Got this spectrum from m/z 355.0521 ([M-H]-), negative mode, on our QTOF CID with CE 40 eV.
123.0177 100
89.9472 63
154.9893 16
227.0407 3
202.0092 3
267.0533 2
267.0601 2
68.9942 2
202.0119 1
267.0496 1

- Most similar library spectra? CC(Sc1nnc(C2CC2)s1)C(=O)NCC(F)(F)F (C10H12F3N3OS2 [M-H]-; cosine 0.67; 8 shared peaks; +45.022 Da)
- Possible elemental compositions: C11H15F3N4O2S2 (+1.5 ppm), C12H12N4O9 (-3.0 ppm), C13H18F2O5S2 (+8.4 ppm); 144 CHNOPSFCl formulas within 10 ppm
- What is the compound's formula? C11H15F3N4O2S2
- Please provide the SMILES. CC(Sc1nnc(N2CCOCC2)s1)C(=O)NCC(F)(F)F
- Compound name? 2-{[5-(morpholin-4-yl)-1,3,4-thiadiazol-2-yl]sulfanyl}-N-(2,2,2-trifluoroethyl)propanamide
